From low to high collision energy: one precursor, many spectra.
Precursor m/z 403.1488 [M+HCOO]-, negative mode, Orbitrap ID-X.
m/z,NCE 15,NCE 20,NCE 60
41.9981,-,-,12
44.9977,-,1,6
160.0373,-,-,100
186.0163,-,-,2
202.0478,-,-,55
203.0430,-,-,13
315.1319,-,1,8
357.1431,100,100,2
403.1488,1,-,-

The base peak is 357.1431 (C17H20F3N2O3-) when the collision energy is low and 160.0373 (C7H5F3N-) when it is high.
FRAGMENTS: 357.1431 C17H20F3N2O3-; 160.0373 C7H5F3N-; 41.9981 CNO-
FORMULA: C17H21F3N2O3
SMILES: CC(=O)Nc1cc(C(=O)NC2CCC(CO)CC2)cc(C(F)(F)F)c1
